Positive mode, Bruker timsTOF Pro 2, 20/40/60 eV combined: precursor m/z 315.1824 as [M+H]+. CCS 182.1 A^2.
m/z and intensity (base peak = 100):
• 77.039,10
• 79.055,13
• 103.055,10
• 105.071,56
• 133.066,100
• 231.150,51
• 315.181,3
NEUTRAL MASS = 314.1743
PRECURSOR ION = C17H23N4O2+
FRAGMENTS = 231.150 C14H19N2O+; 133.066 C9H9O+; 105.071 C8H9+; 103.055 C8H7+; 77.039 C6H5+
DIAGNOSTIC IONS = 77.039 = phenyl
FORMULA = C17H22N4O2
RDBE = 9
GROUPS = amide, tertiary amine, benzene ring, piperazine
SMILES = Cc1cc(C)cc(C(=O)N2CCN(Cc3nc(C)no3)CC2)c1
